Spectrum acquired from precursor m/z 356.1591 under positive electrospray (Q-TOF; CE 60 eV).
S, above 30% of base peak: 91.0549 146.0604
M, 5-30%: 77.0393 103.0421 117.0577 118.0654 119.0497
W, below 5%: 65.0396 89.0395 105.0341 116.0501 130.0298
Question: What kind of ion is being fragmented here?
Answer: [M+H]+
Question: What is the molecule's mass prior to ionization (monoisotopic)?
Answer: 355.1508
Question: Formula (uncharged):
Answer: C17H20F3N3O2
Question: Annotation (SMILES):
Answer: COc1ccc(CN2CC(NC(C)=O)CCC2C(F)(F)F)cc1C#N
Question: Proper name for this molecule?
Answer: N-{1-[(3-cyano-4-methoxyphenyl)methyl]-6-(trifluoromethyl)piperidin-3-yl}acetamide
